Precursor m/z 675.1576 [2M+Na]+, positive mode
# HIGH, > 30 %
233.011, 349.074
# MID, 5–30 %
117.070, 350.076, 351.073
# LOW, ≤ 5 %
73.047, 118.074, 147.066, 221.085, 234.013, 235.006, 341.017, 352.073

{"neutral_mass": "326.0837", "formula": "C16H14N4O2S", "fragments": "117.070 C9H9+", "groups": "ester; benzene ring; thiazole", "smiles": "O=C(Cc1csc(-c2nnc[nH]2)n1)OCC=Cc1ccccc1", "instrument": "Bruker timsTOF Pro 2", "collision_energy": "stepped 20/40/60 eV", "ccs": "240.7"}
